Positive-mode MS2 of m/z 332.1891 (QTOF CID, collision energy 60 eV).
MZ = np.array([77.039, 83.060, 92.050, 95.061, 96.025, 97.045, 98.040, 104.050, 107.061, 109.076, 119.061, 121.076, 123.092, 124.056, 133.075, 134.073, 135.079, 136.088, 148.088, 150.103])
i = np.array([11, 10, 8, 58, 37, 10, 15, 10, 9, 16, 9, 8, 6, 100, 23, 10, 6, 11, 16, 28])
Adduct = [M+H]+
Formula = C17H22FN5O
Fragments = 133.075 C8H9N2+; 124.056 C7H7FN+; 109.076 C6H9N2+; 104.050 C7H6N+; 98.040 C5H5FN+; 96.025 C5H3FN+; 95.061 C5H7N2+; 83.060 C4H7N2+
Smiles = CC(NC1CCC(=O)N(C)C1c1ccnn1C)c1cncc(F)c1
